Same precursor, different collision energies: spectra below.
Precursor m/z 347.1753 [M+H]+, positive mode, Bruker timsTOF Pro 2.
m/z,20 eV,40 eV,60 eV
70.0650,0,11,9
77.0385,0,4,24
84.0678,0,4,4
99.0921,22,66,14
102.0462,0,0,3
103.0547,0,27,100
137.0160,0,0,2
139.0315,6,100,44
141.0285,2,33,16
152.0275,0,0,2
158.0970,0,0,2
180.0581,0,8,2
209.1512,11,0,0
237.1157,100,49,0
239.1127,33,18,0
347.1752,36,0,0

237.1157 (C13H18ClN2+) rules the low-energy spectrum, and 103.0547 (C8H7+) rules the high-energy one.
Which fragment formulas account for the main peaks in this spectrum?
237.1157 C13H18ClN2+; 209.1512 C9H17N6+; 139.0315 C8H8Cl+; 103.0547 C8H7+; 99.0921 C5H11N2+; 77.0385 C6H5+; 70.0650 C4H8N+
Empirical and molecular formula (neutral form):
C17H23ClN6
Structure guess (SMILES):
CC(c1ccccc1Cl)N1CCN(Cc2nnnn2C2CC2)CC1
Structure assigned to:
1-[1-(2-chlorophenyl)ethyl]-4-[(1-cyclopropyl-1H-1,2,3,4-tetrazol-5-yl)methyl]piperazine
